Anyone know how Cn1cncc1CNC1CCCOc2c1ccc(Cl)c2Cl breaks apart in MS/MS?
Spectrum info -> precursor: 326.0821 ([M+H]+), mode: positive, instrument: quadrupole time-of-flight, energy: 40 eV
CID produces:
83.0604;100 [C4H7N2+], 95.0608;4 [C5H7N2+]
96.0560;3 [C4H6N3+], 96.0684;3 [C5H8N2+]
145.0652;3 [C10H9O+], 179.0262;4 [C10H8ClO+]
180.0339;11, 215.0029;9 [C10H9Cl2O+]
326.0829;5 [C15H18Cl2N3O+]
Collision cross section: 164.3
